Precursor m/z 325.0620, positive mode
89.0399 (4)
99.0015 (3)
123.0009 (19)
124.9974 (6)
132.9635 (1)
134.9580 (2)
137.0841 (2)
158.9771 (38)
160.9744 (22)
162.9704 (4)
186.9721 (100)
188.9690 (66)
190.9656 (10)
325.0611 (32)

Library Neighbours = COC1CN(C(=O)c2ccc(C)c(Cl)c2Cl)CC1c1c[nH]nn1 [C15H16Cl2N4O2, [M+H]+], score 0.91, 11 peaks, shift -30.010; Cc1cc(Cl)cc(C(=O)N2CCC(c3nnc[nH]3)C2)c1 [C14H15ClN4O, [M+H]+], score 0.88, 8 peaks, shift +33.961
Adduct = [M+H]+
Candidate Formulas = C14H14Cl2N4O (+0.8 ppm), C12H13ClN6OS (-4.0 ppm), C10H20ClF2O3PS (+6.1 ppm), C25H8O (-8.6 ppm); 101 CHNOPSFCl formulas within 10 ppm
Formula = C14H14Cl2N4O
Groups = amide, benzene ring, pyrrolidine, aryl chloride
Smiles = Cc1ccc(C(=O)N2CCC(c3nnc[nH]3)C2)c(Cl)c1Cl
Instrument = Bruker timsTOF Pro 2
Collision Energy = stepped 20/40/60 eV
Ccs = 170.7
